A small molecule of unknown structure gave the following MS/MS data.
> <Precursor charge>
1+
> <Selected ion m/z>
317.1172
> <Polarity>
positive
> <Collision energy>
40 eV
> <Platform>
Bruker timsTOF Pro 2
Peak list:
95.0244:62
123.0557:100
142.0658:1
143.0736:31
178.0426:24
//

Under [M+H]+, neutral M equals 317.1172 - 1.0073 = 316.1099 Da.
Of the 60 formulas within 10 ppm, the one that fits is C16H17ClN4O (+2.6 ppm, RDBE 10).
Explaining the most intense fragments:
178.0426 C10H9ClN+, loss of C6H9N3O
143.0736 C10H9N+, loss of C6H9ClN3O
123.0557 C6H7N2O+, loss of C10H11ClN2
95.0244 C4H3N2O+, loss of C12H15ClN2
Annotation: CCn1cc(C(=O)NCCc2c[nH]c3ccc(Cl)cc23)cn1, C16H17ClN4O
